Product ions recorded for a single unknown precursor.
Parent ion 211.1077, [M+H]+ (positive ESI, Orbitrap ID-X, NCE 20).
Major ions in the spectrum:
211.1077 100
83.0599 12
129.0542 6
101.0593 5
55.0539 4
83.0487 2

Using [M+H]+, the arithmetic 211.1077 - 1.0073 gives 210.1004 Da for M.
A 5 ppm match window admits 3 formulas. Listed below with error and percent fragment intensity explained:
C10H14N2O3 -0.1 ppm, 100%
C8H16F2N2S +0.9 ppm, 76%
C5H15ClN6O +4.0 ppm, 14%
m/z 101.0593 unexplained by C8H16F2N2S; explained by C10H14N2O3 as C5H9O2+.
C10H14N2O3 accounts for the largest share of fragment intensity and is selected (-0.1 ppm, RDBE 5).
Major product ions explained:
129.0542 C6H9O3+, loss of C4H6N2
101.0593 C5H9O2+, loss of C5H6N2O
83.0599 C4H7N2+, loss of C6H8O3
55.0539 C4H7+, loss of C6H8N2O3
Fragment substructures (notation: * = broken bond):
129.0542 *C1OCCCC1C(=O)O
101.0593 *CCCC(*)C(=O)O
83.0599 *c1cnn(C)c1
Formula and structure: C10H14N2O3; Cn1cc(C2OCCCC2C(=O)O)cn1
